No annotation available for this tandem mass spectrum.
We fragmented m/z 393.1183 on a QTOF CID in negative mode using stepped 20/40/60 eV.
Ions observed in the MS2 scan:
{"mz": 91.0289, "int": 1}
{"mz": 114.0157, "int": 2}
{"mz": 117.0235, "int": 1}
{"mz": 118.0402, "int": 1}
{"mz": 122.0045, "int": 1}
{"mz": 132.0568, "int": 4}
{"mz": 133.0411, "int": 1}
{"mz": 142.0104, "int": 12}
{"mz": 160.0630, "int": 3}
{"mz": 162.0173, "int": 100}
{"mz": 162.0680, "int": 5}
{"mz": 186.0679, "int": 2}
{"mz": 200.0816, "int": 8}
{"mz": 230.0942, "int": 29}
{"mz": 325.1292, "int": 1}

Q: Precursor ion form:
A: [M-H]-
Q: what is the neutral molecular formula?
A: C18H17F3N4O3
Q: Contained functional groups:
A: amide; pyridine; trifluoromethyl
Q: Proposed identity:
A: 2-cyclopropaneamido-N-(2-{[3-(trifluoromethyl)pyridin-2-yl]oxy}ethyl)pyridine-4-carboxamide
Q: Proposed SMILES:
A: O=C(NCCOc1ncccc1C(F)(F)F)c1ccnc(NC(=O)C2CC2)c1
